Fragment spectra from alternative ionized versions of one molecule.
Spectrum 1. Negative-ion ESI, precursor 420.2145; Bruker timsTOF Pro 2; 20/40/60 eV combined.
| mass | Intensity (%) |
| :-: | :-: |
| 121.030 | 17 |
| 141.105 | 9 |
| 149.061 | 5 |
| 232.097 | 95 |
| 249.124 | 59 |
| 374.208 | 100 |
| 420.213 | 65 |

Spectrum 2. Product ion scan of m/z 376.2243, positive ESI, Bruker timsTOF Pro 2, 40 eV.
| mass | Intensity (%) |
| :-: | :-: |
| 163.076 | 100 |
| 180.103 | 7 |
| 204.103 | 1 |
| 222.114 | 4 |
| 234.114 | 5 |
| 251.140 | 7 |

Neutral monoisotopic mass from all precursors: 375.2163 from 420.2145 as [M+HCOO]-; 375.2170 from 376.2243 as [M+H]+.
1. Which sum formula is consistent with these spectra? C20H29N3O4
2. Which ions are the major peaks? from the [M+H]+ precursor, 251.140 C13H19N2O3+; 234.114 C13H16NO3+; 222.114 C12H16NO3+; 180.103 C10H14NO2+; 163.076 C10H11O2+
3. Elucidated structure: O=C(CCNC(=O)NC1CCCCC1)NCCc1ccc2c(c1)OCCO2
